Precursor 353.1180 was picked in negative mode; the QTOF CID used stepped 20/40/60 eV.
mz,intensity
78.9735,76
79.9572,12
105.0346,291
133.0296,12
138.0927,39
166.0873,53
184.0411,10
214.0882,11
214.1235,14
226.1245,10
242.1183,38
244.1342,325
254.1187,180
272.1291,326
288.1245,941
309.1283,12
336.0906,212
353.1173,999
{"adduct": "[M-H]-", "formula": "C16H22N2O5S", "groups": "carboxylic acid, amide, sulfonamide, benzene ring, piperidine", "smiles": "NS(=O)(=O)Cc1cccc(C(=O)N2CCCCC2CCC(=O)O)c1"}
